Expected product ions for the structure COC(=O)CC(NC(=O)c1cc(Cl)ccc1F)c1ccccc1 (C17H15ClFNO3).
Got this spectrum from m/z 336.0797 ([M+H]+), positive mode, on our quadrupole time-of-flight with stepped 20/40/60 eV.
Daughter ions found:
"m/z","Intensity","Ion"
"77.039","0.09","C6H5+"
"91.054","0.11","C7H7+"
"103.055","0.05","C8H7+"
"121.065","1.00","C8H9O+"
"128.991","0.03","C6H3ClF+"
"131.049","0.11","C9H7O+"
"156.986","0.15","C7H3ClFO+"
"163.076","0.08","C10H11O2+"
"174.012","0.11","C7H6ClFNO+"
"262.043","0.07","C14H10ClFNO+"
Collision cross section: 174.5
